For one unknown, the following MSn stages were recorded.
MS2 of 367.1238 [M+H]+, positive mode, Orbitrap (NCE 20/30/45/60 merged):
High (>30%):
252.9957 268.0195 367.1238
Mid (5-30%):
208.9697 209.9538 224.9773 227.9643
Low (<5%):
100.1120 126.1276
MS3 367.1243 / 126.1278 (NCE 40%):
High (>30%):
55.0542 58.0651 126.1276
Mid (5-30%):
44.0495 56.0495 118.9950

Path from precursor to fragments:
C18H24ClN2O2S+, minus C10H8ClNO2S gives C8H16N+
FORMULA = C18H23ClN2O2S
SMILES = COc1c(C(=O)NCCN2CCCCC2C)sc2cc(Cl)ccc12
